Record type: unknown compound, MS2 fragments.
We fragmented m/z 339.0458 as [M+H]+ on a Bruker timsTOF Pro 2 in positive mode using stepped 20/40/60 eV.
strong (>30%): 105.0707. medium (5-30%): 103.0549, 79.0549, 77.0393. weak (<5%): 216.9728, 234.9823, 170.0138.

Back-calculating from [M+H]+, 339.0458 - 1.0073 yields a neutral mass of 338.0385 Da.
My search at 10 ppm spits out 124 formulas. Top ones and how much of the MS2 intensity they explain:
C10H14ClF3O7 +1.5 ppm, 100%
C16H15ClO4S +1.7 ppm, 100%
C9H14F3O8P +2.0 ppm, 100%
C15H15O5PS +2.2 ppm, 100%
C17H11ClN4S -2.3 ppm, 100%
On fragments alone C16H15ClO4S and C10H14ClF3O7 are a draw. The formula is C16H15ClO4S (+1.7 ppm, RDBE 9).
Subformula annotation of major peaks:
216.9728 C8H6ClO3S+, loss of C8H10O
105.0707 C8H9+, loss of C8H7ClO4S
103.0549 C8H7+, loss of C8H9ClO4S
79.0549 C6H7+, loss of C10H9ClO4S
77.0393 C6H5+, loss of C10H11ClO4S; phenyl
Best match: O=S(=O)(CCc1ccccc1)c1cc2c(cc1Cl)OCCO2 [C16H15ClO4S]
